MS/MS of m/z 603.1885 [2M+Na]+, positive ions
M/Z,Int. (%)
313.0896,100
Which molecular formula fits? C11H13F3N4O2
Proposed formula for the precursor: C22H26F6N8NaO4+
Instrument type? Bruker timsTOF Pro 2
CE: 20 eV
CCS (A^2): 219.5
